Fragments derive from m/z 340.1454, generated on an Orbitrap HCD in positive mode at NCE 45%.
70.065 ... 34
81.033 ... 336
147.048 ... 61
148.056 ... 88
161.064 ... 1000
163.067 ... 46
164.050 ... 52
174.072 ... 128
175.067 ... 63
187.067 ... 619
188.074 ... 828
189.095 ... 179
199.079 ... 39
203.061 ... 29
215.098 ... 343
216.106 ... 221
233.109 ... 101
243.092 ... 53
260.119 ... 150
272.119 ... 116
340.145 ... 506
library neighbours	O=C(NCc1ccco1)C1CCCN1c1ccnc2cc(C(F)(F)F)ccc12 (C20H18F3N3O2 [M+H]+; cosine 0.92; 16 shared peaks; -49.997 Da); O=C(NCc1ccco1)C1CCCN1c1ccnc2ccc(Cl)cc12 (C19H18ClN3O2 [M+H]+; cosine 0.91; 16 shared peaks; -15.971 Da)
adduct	[M+H]+
neutral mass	339.1383
formula	C19H18FN3O2
fragments	215.098 C13H12FN2+, 188.074 C11H9FN2+, 187.067 C11H8FN2+
rdbe	12
smiles	O=C(NCc1ccco1)C1CCCN1c1ccnc2c(F)cccc12
